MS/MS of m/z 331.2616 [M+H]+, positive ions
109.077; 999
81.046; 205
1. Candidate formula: C18H30N6
2. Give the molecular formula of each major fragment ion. 109.077 C6H9N2+, 81.046 C4H5N2+
3. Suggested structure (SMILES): CCn1cc(CN(C)CC2CCCN(C)C2c2ccnn2C)cn1
4. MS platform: Bruker timsTOF Pro 2
5. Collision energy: 40 eV
